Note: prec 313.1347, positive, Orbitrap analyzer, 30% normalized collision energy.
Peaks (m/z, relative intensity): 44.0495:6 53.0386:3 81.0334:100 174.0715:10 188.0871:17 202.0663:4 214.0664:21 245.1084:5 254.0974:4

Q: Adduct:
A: [M+H]+
Q: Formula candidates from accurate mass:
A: C18H17FN2O2 (+0.1 ppm), C11H25N2O4PS (+0.5 ppm), C8H15F3N8O2 (+1.3 ppm); 22 CHNOPSFCl formulas within 5 ppm
Q: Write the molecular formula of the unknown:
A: C18H17FN2O2
Q: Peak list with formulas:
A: 214.0664 C13H9FNO+, 174.0715 C11H9FN+, 81.0334 C5H5O+
Q: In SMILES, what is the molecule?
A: CN(Cc1ccco1)C(=O)Cc1cccn1-c1ccc(F)cc1
Q: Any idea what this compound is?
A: 2-[1-(4-FLUOROPHENYL)-1H-PYRROL-2-YL]-N-[(FURAN-2-YL)METHYL]-N-METHYLACETAMIDE
